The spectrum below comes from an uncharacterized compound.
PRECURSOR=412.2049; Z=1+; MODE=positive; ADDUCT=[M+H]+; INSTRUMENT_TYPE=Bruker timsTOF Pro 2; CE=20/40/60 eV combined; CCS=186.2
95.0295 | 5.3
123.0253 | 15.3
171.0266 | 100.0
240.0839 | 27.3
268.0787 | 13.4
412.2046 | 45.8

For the [M+H]+ case the neutral comes to 412.2049 - 1.0073 = 411.1976 Da.
Elemental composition C20H27F2N3O4 (+1.6 ppm, RDBE 8), picked from 89 formulas within 10 ppm.
Fragment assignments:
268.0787 C13H12F2NO3+, loss of C7H16N2O
240.0839 C12H12F2NO2+, loss of C8H16N2O2
171.0266 C8H5F2O2+, loss of C12H23N3O2
95.0295 C6H4F+, loss of C14H24FN3O4
Annotation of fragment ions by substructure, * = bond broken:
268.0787 *C(=O)C1CCCN1C(=O)c1ccccc1OC(F)F
240.0839 *C1CCCN1C(=O)c1ccccc1OC(F)F
171.0266 *C(=O)c1ccccc1OC(F)F
Candidate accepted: COCCN1CCN(C(=O)C2CCCN2C(=O)c2ccccc2OC(F)F)CC1, C20H27F2N3O4.
